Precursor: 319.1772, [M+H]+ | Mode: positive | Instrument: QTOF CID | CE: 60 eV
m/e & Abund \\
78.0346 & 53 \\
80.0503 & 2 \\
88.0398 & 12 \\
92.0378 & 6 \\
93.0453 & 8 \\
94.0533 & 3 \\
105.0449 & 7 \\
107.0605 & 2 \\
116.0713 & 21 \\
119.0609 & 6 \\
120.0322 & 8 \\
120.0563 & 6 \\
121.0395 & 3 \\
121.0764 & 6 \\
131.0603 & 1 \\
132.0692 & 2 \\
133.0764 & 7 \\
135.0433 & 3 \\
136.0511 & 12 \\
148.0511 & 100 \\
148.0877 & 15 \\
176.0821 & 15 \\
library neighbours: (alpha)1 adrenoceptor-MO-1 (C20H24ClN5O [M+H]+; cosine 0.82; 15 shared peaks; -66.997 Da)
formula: C16H22N4O3
fragments: 148.0511 C7H6N3O+, 116.0713 C5H10NO2+, 78.0346 C5H4N+
rdbe: 8
smiles: C(CCn1nc2ccccn2c1=O)NC(=O)COC1CCCC1
